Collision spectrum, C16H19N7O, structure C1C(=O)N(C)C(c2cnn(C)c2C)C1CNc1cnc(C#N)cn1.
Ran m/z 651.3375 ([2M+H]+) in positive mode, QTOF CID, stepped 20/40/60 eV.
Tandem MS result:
dominant [> 30 %]: 326.172 206.129 194.129 | intermediate [5–30 %]: 230.105 175.087 163.087 135.092 110.060 | minor [≤ 5 %]: 149.110 98.060 97.077
